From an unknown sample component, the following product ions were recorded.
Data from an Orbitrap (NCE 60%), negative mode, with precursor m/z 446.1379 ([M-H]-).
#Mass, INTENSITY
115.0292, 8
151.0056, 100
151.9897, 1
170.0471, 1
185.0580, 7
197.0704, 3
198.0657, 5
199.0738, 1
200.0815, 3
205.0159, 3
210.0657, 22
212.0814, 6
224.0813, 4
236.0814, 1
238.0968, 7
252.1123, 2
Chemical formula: C24H22ClN5O2. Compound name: N-(5-chloro-2-cyanophenyl)-1-(6-(4-methoxyphenyl)pyrimidin-4-yl)piperidine-4-carboxamide. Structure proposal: COc1ccc(-c2cc(N3CCC(C(=O)Nc4cc(Cl)ccc4C#N)CC3)ncn2)cc1.
